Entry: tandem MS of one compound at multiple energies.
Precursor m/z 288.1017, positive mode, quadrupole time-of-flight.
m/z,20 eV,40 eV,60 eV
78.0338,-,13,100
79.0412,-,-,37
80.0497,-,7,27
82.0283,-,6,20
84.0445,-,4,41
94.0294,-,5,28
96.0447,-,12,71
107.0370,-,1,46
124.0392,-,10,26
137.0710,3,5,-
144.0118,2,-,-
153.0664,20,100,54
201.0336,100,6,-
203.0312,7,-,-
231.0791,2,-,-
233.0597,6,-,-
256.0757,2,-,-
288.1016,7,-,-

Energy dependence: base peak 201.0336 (C7H9N2O3S+) at low CE -> 78.0338 (C5H4N+) at high CE.
1. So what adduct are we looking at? [M+H]+
2. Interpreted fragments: 201.0336 C7H9N2O3S+; 107.0370 C6H5NO+; 84.0445 C4H6NO+; 80.0497 C5H6N+; 78.0338 C5H4N+
3. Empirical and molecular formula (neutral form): C11H17N3O4S
4. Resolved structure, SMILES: CNC(=O)c1cc(S(=O)(=O)N2CC(OC)C2)cn1C
